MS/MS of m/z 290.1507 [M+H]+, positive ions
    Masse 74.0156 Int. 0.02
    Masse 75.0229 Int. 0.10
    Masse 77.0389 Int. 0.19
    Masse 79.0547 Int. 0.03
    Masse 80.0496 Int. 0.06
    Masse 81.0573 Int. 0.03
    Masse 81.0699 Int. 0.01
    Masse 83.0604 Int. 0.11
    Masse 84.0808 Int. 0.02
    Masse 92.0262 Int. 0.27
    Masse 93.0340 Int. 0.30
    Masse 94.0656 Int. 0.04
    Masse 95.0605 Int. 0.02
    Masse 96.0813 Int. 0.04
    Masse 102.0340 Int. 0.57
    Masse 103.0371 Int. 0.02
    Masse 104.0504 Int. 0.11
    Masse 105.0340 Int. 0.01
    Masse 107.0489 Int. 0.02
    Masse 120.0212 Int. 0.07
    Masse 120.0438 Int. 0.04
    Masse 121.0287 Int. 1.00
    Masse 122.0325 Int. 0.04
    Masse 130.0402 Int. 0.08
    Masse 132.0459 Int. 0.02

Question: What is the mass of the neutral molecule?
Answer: 289.1426
Question: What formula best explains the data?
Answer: C15H19N3O3
Question: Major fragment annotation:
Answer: 121.0287 C7H5O2+; 104.0504 C7H6N+; 102.0340 C7H4N+; 94.0656 C6H8N+; 93.0340 C6H5O+; 83.0604 C4H7N2+; 77.0389 C6H5+; 75.0229 C6H3+
Question: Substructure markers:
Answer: 77.0389 = phenyl
Question: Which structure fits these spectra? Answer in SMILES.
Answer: CC(C)CCc1noc(COc2ccccc2C(N)=O)n1
Question: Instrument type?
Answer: Bruker timsTOF Pro 2
Question: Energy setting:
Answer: 60 eV
Question: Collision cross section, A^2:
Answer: 166.6
